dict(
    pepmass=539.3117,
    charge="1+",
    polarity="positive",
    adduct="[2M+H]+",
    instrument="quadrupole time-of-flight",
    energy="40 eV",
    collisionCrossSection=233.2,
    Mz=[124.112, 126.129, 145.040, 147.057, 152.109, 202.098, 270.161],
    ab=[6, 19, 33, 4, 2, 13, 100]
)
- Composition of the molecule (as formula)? C16H19N3O
- Top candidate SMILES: C=CCN(C(=O)c1c[nH]c2ncccc12)C1CCCC1
